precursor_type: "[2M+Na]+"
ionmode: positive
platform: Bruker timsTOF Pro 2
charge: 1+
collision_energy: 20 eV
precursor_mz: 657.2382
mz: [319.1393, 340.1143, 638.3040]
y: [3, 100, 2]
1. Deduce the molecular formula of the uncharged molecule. C15H18F3NO3
2. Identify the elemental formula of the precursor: C30H36F6N2NaO6+
3. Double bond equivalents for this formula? 6
